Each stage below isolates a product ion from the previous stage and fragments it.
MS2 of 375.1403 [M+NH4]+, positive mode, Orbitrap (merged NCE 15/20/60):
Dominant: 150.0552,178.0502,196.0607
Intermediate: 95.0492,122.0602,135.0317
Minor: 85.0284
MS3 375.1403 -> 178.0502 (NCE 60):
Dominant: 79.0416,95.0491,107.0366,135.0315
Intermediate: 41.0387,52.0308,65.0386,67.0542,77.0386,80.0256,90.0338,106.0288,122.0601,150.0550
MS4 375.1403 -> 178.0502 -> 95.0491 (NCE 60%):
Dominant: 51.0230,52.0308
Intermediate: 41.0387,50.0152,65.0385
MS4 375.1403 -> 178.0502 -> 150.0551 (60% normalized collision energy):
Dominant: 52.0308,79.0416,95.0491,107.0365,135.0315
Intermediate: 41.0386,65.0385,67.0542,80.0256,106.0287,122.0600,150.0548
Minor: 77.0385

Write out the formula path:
C15H23N2O9+ -(C6H15NO6)-> C9H8NO3+ -(C3HNO2)-> C6H7O+
C15H23N2O9+ -(C6H15NO6)-> C9H8NO3+ -(CO)-> C8H8NO2+
Question: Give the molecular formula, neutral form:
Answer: C15H19NO9
Question: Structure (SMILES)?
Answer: COc1ccc2c(c1)OC(OC1OC(CO)C(O)C(O)C1O)C(=O)N2
Question: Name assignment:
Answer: (2S,3R,4S,5S,6R)-2-[[(2R)-3-hydroxy-7-methoxy-2H-1,4-benzoxazin-2-yl]oxy]-6-(hydroxymethyl)oxane-3,4,5-triol
Question: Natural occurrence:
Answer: Zea mays
